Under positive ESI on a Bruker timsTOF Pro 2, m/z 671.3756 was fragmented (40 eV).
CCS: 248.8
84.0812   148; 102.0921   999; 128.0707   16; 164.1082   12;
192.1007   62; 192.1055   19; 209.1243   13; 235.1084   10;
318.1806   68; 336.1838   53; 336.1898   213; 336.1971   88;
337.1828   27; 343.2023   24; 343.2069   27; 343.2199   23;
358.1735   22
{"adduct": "[2M+H]+", "formula": "C17H25N3O4", "fragments": "336.1898 C17H26N3O4+, 318.1806 C17H24N3O3+, 192.1007 C11H14NO2+, 102.0921 C5H12NO+, 84.0812 C5H10N+", "smiles": "CN(C)C(=O)COc1cccc(CNC(=O)N2CCC(C)(O)C2)c1"}
